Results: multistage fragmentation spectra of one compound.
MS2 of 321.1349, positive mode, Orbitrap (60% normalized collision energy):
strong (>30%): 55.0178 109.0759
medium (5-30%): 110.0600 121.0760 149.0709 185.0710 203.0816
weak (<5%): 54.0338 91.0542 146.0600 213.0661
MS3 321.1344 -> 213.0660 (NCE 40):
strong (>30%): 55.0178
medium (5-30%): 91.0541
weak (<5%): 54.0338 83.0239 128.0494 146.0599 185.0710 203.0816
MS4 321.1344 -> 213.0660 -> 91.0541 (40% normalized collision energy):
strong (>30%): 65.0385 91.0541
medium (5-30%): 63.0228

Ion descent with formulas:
C18H17N4O2+ -(C6H8N2)-> C12H9N2O2+
Note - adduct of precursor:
[M+H]+
Empirical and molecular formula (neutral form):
C18H16N4O2
Can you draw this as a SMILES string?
Cc1cccnc1NC(=O)Cn1cnc(-c2ccccc2)cc1=O
